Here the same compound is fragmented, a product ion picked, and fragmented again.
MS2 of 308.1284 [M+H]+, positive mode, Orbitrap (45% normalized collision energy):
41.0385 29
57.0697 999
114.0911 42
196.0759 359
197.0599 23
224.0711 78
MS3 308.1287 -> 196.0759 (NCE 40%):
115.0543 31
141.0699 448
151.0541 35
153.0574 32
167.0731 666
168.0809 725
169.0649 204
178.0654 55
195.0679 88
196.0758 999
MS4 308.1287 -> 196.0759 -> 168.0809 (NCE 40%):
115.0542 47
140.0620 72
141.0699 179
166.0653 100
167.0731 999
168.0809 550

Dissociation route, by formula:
C19H18NO3+ -(C6H8O2)-> C13H10NO+ -(CO)-> C12H10N+
Q: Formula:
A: C19H17NO3
Q: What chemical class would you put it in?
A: Benzenoids > Phenanthrenes and derivatives > Phenanthraquinones
Q: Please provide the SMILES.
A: CC(C)(C)C(=O)Nc1ccc2c(c1)C(=O)C(=O)c1ccccc1-2
